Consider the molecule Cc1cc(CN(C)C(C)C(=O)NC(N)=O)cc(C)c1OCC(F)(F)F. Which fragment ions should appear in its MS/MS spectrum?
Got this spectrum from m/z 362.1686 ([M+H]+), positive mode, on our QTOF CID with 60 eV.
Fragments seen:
91.0546 [100%] (C7H7+); 134.0730 [90%]; 106.0778 [77%]; 217.0836 [68%] (C11H12F3O+); 105.0705 [19%]; 133.0646 [6%] (C9H9O+); 115.0539 [4%] (C9H7+); 119.0489 [4%] (C8H7O+); 103.0539 [4%] (C8H7+); 119.0855 [4%] (C9H11+); 79.0540 [4%]; 77.0391 [3%] (C6H5+); 78.0469 [2%]
